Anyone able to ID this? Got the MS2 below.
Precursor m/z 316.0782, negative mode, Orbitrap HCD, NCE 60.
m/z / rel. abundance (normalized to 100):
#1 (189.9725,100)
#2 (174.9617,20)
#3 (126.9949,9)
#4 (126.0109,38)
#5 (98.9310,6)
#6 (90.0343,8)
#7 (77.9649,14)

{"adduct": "[M-H]-", "formula": "C14H20ClNO3S", "groups": "alcohol, sulfonamide, benzene ring, aryl chloride", "smiles": "O=S(=O)(NCC(O)C1CCCCC1)c1ccccc1Cl"}
